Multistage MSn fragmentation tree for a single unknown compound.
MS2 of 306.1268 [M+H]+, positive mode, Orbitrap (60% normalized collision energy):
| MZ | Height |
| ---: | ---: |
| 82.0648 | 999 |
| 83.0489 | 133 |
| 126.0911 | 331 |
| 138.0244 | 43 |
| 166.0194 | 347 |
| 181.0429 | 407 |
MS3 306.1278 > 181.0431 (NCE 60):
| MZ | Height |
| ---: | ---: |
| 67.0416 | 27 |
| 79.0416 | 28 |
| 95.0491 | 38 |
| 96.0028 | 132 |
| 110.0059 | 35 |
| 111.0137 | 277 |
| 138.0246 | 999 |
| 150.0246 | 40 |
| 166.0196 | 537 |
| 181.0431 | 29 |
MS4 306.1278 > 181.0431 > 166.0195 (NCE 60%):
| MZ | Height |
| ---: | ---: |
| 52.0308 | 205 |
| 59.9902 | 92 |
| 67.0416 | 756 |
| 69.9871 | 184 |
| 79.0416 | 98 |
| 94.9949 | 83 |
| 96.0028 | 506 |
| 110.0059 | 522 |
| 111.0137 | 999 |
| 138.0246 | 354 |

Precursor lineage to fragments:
C15H20N3O2S+ -(C7H11NO)-> C8H9N2OS+ -(CH3)-> C7H6N2OS+
Identify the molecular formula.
C15H19N3O2S
Propose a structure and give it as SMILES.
COc1ccc2nc(NC(=O)CC3CCNCC3)sc2c1
Which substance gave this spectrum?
N-(6-methoxy-1,3-benzothiazol-2-yl)-2-(piperidin-4-yl)acetamide
